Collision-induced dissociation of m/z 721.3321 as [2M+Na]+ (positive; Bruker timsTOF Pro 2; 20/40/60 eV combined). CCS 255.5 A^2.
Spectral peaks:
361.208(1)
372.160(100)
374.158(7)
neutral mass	349.1712
formula	C19H27NO3S
precursor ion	C38H54N2NaO6S2+
rdbe	7
